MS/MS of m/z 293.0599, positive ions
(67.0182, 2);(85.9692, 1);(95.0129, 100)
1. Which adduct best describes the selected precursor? [M+H]+
2. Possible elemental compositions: C13H12N2O4S (+2.9 ppm), C10H16ClF3O2S (+5.0 ppm), C9H18ClFO5S (-7.3 ppm), C6H15ClFN4O4P (+7.8 ppm), C19H7F3 (+9.0 ppm); 62 CHNOPSFCl formulas within 10 ppm
3. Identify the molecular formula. C13H12N2O4S
4. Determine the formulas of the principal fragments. 95.0129 C5H3O2+
5. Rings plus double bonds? 9
6. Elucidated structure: COC(=O)c1cnc(N(C(=O)c2ccco2)C2CC2)s1
7. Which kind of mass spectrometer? Bruker timsTOF Pro 2
8. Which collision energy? 60 eV
9. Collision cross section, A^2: 159.5
